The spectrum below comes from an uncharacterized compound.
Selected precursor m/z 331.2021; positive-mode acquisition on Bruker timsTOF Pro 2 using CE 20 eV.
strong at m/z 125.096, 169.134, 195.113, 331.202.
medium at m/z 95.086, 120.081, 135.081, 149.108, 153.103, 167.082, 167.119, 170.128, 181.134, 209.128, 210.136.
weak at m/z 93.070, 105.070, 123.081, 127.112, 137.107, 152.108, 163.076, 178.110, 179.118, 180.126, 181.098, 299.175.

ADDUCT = [M+H]+
FORMULA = C19H26N2O3
SMILES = COCC1(c2noc(COc3cc(C)cc(C)c3)n2)CCCCC1
NAME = 5-[(3,5-dimethylphenoxy)methyl]-3-[1-(methoxymethyl)cyclohexyl]-1,2,4-oxadiazole
